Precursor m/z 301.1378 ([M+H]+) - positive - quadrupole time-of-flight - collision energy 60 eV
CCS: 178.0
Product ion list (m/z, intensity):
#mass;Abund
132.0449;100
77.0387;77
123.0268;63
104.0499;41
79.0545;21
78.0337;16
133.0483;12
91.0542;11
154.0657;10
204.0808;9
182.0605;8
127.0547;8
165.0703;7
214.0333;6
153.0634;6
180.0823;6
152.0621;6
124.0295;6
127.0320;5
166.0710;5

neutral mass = 300.1296
precursor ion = C17H21N2OS+
fragments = 132.0449 C8H6NO+, 123.0268 C7H7S+, 104.0499 C7H6N+, 79.0545 C6H7+, 77.0387 C6H5+
diagnostic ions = 91.0542 = benzyl/tropylium; 77.0387 = phenyl
formula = C17H20N2OS
rdbe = 9
groups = amide; tertiary amine; benzene ring; thiophene
name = 3-cyclopropyl-N-{3-[(dimethylamino)methyl]phenyl}thiophene-2-carboxamide
smiles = CN(C)Cc1cccc(NC(=O)c2sccc2C2CC2)c1
